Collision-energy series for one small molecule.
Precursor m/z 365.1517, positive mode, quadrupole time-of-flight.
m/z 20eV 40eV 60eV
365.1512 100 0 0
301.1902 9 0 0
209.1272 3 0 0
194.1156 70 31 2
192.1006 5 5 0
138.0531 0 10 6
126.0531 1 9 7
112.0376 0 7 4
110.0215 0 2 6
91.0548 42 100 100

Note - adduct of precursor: [M+H]+. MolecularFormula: C16H23F3N2O2S. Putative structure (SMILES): CC(NS(=O)(=O)Cc1ccccc1)C1CCN(CC(F)(F)F)CC1. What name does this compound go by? 1-phenyl-N-{1-[1-(2,2,2-trifluoroethyl)piperidin-4-yl]ethyl}methanesulfonamide.
